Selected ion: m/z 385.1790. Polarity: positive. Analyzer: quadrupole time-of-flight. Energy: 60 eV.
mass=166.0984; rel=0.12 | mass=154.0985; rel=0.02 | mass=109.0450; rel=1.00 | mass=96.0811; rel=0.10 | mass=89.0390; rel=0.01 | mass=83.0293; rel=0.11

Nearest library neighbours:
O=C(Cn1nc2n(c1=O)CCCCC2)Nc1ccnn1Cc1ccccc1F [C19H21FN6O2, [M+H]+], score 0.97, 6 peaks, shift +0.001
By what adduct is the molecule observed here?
[M+H]+
MolecularFormula:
C19H21FN6O2
Peak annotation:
109.0450 C7H6F+
Proposed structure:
O=C(Cn1nc2n(c1=O)CCCCC2)Nc1ccnn1Cc1ccc(F)cc1
